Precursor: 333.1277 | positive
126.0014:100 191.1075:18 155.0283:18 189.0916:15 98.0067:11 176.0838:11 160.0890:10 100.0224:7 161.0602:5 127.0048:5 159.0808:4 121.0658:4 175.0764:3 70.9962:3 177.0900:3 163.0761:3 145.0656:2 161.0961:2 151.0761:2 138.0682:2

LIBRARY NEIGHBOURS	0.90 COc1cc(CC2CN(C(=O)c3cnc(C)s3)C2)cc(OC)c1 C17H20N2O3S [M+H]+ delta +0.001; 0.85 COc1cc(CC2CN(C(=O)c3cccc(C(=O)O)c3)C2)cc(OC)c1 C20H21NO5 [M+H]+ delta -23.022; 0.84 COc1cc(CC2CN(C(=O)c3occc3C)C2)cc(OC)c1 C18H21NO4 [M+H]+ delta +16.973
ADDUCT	[M+H]+
CANDIDATE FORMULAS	C11H26Cl2N4OS (0.0 ppm), C17H20N2O3S (+2.9 ppm), C13H24Cl2F2N2O (-8.9 ppm), C16H19F3O4 (-9.4 ppm); 72 CHNOPSFCl formulas within 10 ppm
FORMULA	C17H20N2O3S
FRAGMENTS	191.1075 C12H15O2+, 189.0916 C12H13O2+, 155.0283 C6H7N2OS+, 126.0014 C5H4NOS+, 98.0067 C4H4NS+
RDBE	9
GROUPS	amide; methoxy; benzene ring; thiazole
SMILES	COc1cc(CC2CN(C(=O)c3scnc3C)C2)cc(OC)c1
NAME	5-{3-[(3,5-dimethoxyphenyl)methyl]azetidine-1-carbonyl}-4-methyl-1,3-thiazole
INSTRUMENT	Bruker timsTOF Pro 2
COLLISION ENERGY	40 eV
CCS	173.8
